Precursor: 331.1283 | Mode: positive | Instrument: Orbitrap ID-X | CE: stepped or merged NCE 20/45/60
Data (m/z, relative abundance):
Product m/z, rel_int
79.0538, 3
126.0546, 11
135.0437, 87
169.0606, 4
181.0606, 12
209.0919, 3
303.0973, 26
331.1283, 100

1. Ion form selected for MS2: [M+H]+
2. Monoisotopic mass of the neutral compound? 330.1216
3. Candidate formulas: C12H19ClN6O3 (+0.9 ppm), C17H18N2O5 (-1.7 ppm), C10H23FN4O3S2 (+4.4 ppm); 30 CHNOPSFCl formulas within 5 ppm
4. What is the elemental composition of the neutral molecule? C17H18N2O5
5. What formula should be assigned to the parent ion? C17H19N2O5+
6. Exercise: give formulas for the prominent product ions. 303.0973 C15H15N2O5+; 181.0606 C8H9N2O3+; 169.0606 C7H9N2O3+; 135.0437 C8H7O2+; 126.0546 C6H8NO2+
7. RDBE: 10
8. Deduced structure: C(=O)(NCc1ccc2c(c1)OCO2)c1cc(=O)c(OCC)cn1C
